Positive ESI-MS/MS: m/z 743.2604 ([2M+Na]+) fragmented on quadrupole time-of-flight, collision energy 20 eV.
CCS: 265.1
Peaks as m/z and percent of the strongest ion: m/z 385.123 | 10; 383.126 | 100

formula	C18H21ClN4O2
